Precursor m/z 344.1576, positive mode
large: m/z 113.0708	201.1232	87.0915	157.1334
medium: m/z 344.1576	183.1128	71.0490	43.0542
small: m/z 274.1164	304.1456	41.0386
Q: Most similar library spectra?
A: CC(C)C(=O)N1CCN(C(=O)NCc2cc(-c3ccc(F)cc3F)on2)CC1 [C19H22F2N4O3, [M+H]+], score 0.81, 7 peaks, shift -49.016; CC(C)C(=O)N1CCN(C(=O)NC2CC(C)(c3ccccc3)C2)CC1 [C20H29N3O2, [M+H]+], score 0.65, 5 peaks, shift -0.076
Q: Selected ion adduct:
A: [M+H]+
Q: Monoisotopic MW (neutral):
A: 343.1508
Q: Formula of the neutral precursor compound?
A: C16H20F3N3O2
Q: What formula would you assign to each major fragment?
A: 157.1334 C8H17N2O+; 113.0708 C5H9N2O+; 87.0915 C4H11N2+
Q: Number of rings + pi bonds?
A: 7
Q: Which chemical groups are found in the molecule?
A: amide; urea; benzene ring; piperazine; trifluoromethyl
Q: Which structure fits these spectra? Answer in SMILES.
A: CC(C)C(=O)N1CCN(C(=O)Nc2ccccc2C(F)(F)F)CC1
Q: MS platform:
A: Orbitrap ID-X
Q: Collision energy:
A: NCE 15%
